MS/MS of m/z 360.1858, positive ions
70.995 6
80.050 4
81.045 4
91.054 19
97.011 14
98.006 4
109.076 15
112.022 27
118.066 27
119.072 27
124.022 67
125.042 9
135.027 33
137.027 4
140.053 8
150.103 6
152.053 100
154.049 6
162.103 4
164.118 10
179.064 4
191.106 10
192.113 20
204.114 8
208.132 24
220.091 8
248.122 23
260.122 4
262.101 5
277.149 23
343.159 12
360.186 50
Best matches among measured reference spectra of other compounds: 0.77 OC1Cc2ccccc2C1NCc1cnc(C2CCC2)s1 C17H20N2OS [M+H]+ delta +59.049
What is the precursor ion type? [M+H]+
Formula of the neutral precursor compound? C18H25N5OS
Formula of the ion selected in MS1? C18H26N5OS+
Main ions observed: 152.053 C8H10NS+; 135.027 C8H7S+; 124.022 C6H6NS+
Any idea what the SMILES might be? CCn1cc(C2NC(=O)CCC2NCc2cnc(C3CCC3)s2)cn1
MS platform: Bruker timsTOF Pro 2
Collision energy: 20/40/60 eV combined
Collision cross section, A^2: 189.4
